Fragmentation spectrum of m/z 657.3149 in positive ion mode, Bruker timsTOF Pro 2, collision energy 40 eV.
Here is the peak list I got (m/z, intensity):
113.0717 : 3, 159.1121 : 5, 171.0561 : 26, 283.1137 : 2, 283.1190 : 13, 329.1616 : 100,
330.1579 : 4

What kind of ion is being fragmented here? [2M+H]+. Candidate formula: C17H20N4O3. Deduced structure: CCOC(=O)N1CCN(C(=O)c2cc(-c3ccccc3)[nH]n2)CC1.
